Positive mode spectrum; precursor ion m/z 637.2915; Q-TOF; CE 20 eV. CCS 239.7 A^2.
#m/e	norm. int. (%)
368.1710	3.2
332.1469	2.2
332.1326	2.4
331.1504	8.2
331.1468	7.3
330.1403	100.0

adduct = [2M+Na]+
formula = C13H20F3N3O2
